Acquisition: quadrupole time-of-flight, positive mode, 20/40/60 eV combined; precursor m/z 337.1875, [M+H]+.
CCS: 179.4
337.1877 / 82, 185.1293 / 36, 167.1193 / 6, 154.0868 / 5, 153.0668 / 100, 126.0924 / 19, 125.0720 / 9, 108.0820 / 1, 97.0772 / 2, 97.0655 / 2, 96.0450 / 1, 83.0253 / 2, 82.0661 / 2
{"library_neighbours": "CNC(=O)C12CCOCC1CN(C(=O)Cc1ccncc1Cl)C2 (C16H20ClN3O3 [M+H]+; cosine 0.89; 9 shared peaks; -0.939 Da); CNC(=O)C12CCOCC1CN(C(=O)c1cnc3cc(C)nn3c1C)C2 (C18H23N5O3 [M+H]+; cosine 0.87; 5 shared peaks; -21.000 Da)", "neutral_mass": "336.1798", "formula": "C16H24N4O4", "fragments": "185.1293 C9H17N2O2+, 167.1193 C9H15N2O+, 153.0668 C7H9N2O2+, 126.0924 C7H12NO+, 125.0720 C6H9N2O+", "smiles": "CNC(=O)C12CCOCC1CN(C(=O)CCCc1nc(C)no1)C2"}
